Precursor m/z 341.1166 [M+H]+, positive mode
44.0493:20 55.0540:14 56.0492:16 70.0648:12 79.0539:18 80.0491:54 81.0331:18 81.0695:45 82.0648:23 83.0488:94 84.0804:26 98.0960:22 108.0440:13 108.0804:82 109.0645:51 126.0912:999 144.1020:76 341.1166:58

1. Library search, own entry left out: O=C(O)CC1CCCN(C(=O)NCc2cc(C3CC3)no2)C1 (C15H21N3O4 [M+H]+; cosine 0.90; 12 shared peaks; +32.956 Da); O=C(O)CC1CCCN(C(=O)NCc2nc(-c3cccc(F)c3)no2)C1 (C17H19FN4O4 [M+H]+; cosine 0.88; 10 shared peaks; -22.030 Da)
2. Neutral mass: 340.1093
3. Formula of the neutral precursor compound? C15H20N2O5S
4. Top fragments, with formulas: 144.1020 C7H14NO2+, 126.0912 C7H12NO+, 108.0804 C7H10N+, 83.0488 C5H7O+, 80.0491 C5H6N+
5. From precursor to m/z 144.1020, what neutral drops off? C8H7NO3S
6. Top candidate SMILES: CS(=O)(=O)c1ccc(NC(=O)N2CCCC(CC(=O)O)C2)cc1
7. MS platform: Orbitrap ID-X
8. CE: NCE 20/30/60 merged
